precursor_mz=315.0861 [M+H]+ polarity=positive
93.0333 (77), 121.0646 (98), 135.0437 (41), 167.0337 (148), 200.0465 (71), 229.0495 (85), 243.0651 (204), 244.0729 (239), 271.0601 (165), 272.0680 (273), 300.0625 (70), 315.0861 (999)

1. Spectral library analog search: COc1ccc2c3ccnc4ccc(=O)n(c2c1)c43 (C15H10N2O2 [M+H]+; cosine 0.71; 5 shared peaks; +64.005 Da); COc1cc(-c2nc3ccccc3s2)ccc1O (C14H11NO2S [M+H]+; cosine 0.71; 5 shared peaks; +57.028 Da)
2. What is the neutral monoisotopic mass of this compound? 314.0790
3. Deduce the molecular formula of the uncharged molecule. C17H14O6
4. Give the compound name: Kaempferol-7,4'-dimethyl ether
5. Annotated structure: COc1ccc(-c2oc3cc(OC)cc(O)c3c(=O)c2O)cc1
6. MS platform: Orbitrap ID-X, MSn scans merged into one pseudo-MS2
7. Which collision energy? stepped or merged NCE 20/40/60
